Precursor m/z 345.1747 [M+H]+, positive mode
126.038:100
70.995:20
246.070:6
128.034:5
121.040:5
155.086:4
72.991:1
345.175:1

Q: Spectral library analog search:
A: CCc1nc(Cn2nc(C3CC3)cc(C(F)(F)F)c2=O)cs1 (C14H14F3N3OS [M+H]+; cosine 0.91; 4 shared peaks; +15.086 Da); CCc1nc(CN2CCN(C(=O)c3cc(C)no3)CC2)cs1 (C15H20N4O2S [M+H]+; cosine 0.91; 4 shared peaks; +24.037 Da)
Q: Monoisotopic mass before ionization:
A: 344.1671
Q: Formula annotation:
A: C18H24N4OS
Q: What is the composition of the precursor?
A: C18H25N4OS+
Q: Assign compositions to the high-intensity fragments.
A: 246.070 C12H12N3OS+; 126.038 C6H8NS+; 121.040 C6H5N2O+
Q: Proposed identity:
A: N-[(2-ethyl-1,3-thiazol-4-yl)methyl]-5-(4-methylpiperidine-1-carbonyl)pyridin-2-amine
Q: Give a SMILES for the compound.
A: CCc1nc(CNc2ccc(C(=O)N3CCC(C)CC3)cn2)cs1
Q: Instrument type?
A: Bruker timsTOF Pro 2
Q: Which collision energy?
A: 40 eV
Q: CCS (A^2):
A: 189.6
